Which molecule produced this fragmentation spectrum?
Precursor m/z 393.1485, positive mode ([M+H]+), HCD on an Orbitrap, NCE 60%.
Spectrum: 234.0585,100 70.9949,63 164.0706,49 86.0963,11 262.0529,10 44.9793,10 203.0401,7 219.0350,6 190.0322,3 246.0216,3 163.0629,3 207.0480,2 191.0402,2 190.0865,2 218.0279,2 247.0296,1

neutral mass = 392.1406
precursor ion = C19H25N2O5S+
fragments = 262.0529 C13H12NO3S+; 234.0585 C12H12NO2S+; 219.0350 C11H9NO2S+; 203.0401 C11H9NOS+; 86.0963 C5H12N+
diagnostic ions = 86.0963 = leucine/isoleucine immonium
formula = C19H24N2O5S
rdbe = 9
groups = carboxylic acid, amide, methoxy, benzene ring, thiazole
smiles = C(=O)(Cc1csc(-c2cccc(OC)c2OC)n1)NC(CC(C)C)C(=O)O
